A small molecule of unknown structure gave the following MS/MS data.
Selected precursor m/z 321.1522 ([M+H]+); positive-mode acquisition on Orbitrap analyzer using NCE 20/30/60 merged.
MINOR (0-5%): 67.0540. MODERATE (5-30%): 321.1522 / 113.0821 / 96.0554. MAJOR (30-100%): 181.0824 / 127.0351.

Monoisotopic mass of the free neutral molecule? 320.1449
Formula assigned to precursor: C16H19F2N4O+
Formula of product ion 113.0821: C4H9N4+
Top-ranked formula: C16H18F2N4O
Putative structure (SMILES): CC(NC(=O)C1(c2ccc(F)cc2F)CCCC1)c1ncn[nH]1
